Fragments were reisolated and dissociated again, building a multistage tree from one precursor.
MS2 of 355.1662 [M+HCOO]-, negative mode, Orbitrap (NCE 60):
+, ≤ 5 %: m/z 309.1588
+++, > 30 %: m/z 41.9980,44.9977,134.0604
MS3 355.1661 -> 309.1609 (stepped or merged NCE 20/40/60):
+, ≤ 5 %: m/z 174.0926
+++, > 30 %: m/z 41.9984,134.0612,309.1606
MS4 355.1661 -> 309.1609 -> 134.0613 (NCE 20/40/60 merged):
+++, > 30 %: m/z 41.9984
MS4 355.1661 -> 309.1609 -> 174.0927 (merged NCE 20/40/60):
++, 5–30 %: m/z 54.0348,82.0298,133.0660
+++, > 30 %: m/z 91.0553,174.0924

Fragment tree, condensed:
C20H23N2O4- -(CH2O2)-> C19H21N2O2- -(C11H13NO)-> C8H8NO-
C20H23N2O4- -(CH2O2)-> C19H21N2O2- -(C8H9NO)-> C11H12NO-
FORMULA: C19H22N2O2
SMILES: Cc1ccccc1C(=O)NCC(C)NC(=O)c1ccccc1C
